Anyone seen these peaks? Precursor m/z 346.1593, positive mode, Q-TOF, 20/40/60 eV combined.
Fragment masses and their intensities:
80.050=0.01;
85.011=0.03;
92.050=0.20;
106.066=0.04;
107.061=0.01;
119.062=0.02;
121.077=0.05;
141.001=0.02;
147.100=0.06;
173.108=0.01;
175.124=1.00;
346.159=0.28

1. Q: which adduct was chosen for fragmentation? [M+H]+
2. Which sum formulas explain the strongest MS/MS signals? 175.124 C11H15N2+; 121.077 C7H9N2+; 106.066 C7H8N+; 92.050 C6H6N+; 85.011 C4H5S+
3. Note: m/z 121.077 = C7H9N2+
4. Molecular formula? C18H23N3O2S
5. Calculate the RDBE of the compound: 9
6. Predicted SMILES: N(C)(C(=O)c1ccc(SC)o1)C1CCN(Cc2ccncc2)CC1
7. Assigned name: N-methyl-5-(methylsulfanyl)-N-{1-[(pyridin-4-yl)methyl]piperidin-4-yl}furan-2-carboxamide
